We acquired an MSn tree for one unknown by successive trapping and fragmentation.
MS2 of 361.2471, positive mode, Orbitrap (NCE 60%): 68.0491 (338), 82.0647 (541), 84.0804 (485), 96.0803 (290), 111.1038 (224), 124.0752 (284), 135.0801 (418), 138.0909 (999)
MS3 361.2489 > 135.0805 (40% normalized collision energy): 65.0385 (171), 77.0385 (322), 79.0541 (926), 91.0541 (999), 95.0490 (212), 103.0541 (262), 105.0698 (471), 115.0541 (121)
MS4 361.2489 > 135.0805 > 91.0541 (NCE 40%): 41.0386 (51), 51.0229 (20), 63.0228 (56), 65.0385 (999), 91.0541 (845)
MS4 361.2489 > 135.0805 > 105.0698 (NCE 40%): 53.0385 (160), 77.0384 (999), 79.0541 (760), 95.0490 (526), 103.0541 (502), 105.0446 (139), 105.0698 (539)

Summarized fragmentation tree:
C21H33N2O3+ -(C12H22N2O2)-> C9H11O+ -(C2H4O)-> C7H7+
C21H33N2O3+ -(C12H22N2O2)-> C9H11O+ -(CH2O)-> C8H9+
Ion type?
[M+H]+
Which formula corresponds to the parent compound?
C21H32N2O3
What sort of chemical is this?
Organoheterocyclic compounds > Piperidines > N-acylpiperidines
Predicted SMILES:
c1c(C)cc(OCC(=O)N2CCCCC2CCN2CCOCC2)cc1C
